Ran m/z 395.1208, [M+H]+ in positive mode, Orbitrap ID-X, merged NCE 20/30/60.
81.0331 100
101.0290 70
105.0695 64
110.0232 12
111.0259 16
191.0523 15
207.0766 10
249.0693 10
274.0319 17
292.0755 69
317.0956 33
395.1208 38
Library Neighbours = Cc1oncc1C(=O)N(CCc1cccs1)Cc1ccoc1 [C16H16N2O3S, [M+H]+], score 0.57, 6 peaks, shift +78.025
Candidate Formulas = C17H22N4O3S2 (+0.5 ppm), C12H25F2N2O6PS (-1.0 ppm), C20H18F4N2S (+2.1 ppm), C12H23ClF3N4O3P (-3.3 ppm); 96 CHNOPSFCl formulas within 5 ppm
Formula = C17H22N4O3S2
Fragments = 292.0755 C13H14N3O3S+; 105.0695 C8H9+; 101.0290 C4H7NS+
Smiles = Cn1cc(C(=O)NCCc2ccccc2)c(S(=O)(=O)N2CCSCC2)n1
Name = 1-METHYL-N-(2-PHENYLETHYL)-3-(THIOMORPHOLINE-4-SULFONYL)-1H-PYRAZOLE-4-CARBOXAMIDE
